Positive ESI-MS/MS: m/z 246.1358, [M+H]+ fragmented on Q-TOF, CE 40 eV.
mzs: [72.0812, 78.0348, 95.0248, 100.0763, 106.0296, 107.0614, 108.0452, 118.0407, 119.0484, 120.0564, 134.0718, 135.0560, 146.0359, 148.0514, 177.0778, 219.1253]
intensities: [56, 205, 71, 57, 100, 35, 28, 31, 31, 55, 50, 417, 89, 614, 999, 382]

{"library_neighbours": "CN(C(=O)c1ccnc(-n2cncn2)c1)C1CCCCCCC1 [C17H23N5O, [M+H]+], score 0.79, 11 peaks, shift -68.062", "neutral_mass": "245.1277", "formula": "C12H15N5O", "fragments": "135.0560 C7H7N2O+; 107.0614 C6H7N2+; 106.0296 C6H4NO+; 100.0763 C5H10NO+; 78.0348 C5H4N+; 72.0812 C4H10N+", "smiles": "CC(C)N(C)C(=O)c1ccc(-n2cncn2)nc1"}
